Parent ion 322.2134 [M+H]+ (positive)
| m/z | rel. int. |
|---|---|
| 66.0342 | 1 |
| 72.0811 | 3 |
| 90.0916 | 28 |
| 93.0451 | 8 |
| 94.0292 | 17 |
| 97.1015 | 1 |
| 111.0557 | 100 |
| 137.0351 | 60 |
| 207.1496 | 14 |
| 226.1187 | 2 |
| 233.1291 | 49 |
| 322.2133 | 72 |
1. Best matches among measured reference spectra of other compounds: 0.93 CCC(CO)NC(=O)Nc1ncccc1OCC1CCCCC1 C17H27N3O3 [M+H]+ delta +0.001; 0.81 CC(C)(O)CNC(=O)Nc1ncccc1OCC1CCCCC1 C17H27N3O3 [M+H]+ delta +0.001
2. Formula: C17H27N3O3
3. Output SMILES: CC(CO)CNC(=O)Nc1ncccc1OCC1CCCCC1
4. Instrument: Bruker timsTOF Pro 2
5. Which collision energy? 20/40/60 eV combined
6. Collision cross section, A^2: 183.1
